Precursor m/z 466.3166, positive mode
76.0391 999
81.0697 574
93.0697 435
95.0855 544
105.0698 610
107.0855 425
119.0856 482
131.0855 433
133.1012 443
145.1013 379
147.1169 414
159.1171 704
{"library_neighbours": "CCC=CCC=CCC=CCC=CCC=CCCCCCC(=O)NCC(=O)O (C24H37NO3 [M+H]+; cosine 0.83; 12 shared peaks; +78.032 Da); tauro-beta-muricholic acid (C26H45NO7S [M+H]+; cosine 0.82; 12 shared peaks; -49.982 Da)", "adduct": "[M+H]+", "formula": "C26H43NO6", "fragments": "159.1171 C12H15+, 133.1012 C10H13+, 119.0856 C9H11+, 105.0698 C8H9+, 95.0855 C7H11+, 93.0697 C7H9+, 81.0697 C6H9+, 76.0391 C2H6NO2+", "smiles": "C12(C)CCC3C(C(O)C(O)C4CC(O)CCC43C)C1CCC2C(C)CCC(=O)NCC(=O)O", "name": "Gly-beta-MCA", "instrument": "Orbitrap ID-X", "collision_energy": "60% (normalized)"}
